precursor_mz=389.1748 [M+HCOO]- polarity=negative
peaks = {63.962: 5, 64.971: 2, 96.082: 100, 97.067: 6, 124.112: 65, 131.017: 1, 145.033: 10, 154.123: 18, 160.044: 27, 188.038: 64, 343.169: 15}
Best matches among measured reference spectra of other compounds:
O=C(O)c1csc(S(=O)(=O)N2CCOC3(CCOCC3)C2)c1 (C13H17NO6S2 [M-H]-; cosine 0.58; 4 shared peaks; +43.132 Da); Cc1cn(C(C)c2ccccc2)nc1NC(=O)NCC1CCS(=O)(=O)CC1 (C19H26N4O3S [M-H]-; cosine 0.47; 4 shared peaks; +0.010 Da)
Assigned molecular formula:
C16H28N2O4S
The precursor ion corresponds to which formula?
C17H29N2O6S-
Elucidated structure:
O=C(NCC1CCS(=O)(=O)CC1)N1CCOCC(C2CCC2)C1
Compound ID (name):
6-cyclobutyl-N-[(1,1-dioxo-1lambda6-thian-4-yl)methyl]-1,4-oxazepane-4-carboxamide
Instrument:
Bruker timsTOF Pro 2
Which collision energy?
40 eV
Collision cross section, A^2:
192.9
